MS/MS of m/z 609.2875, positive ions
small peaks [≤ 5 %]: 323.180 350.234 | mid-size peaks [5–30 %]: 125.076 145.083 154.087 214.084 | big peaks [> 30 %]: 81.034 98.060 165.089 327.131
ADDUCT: [2M+H]+
FORMULA: C14H19F3N2O2
SMILES: O=C(NCc1ccco1)NC1CCCCC1CC(F)(F)F
INSTRUMENT: Bruker timsTOF Pro 2
COLLISION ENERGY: 60 eV
CCS: 234.0
